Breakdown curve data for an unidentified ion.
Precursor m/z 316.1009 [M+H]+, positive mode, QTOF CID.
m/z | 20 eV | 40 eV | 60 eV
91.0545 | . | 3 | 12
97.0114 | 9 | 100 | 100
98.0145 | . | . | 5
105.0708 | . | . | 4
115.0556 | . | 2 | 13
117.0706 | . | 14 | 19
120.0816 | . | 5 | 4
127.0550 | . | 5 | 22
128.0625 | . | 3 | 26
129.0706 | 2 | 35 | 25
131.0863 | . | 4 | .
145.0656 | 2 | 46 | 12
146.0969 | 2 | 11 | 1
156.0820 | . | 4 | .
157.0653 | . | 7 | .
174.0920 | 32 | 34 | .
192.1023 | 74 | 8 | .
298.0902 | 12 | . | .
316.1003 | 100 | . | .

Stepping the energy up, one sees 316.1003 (C17H18NO3S+) lose its lead to 97.0114 (C5H5S+).
1. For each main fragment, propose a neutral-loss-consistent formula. 298.0902 C17H16NO2S+, 192.1023 C11H14NO2+, 174.0920 C11H12NO+, 146.0969 C10H12N+, 145.0656 C10H9O+, 129.0706 C10H9+, 128.0625 C10H8+, 127.0550 C10H7+
2. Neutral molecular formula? C17H17NO3S
3. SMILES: O=C(O)C1CN(C(=O)Cc2ccsc2)CC1c1ccccc1
